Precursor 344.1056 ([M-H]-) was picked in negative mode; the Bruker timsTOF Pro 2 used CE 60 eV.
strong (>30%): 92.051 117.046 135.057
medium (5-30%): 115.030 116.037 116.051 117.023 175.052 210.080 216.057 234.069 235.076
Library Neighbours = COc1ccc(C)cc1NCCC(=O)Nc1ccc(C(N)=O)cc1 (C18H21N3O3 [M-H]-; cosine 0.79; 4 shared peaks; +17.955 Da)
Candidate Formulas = C17H16FN3O4 (+1.1 ppm), C11H22Cl2FN5O2 (-1.7 ppm), C14H20ClF4NO2 (+2.9 ppm), C11H17FN7O3P (+4.1 ppm); 75 CHNOPSFCl formulas within 10 ppm
Formula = C17H16FN3O4
Rdbe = 11
Groups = ester; amide; methoxy; aniline nitrogen; benzene ring; aryl fluoride
Smiles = COC(=O)c1ccc(F)c(NCC(=O)Nc2ccc(C(N)=O)cc2)c1
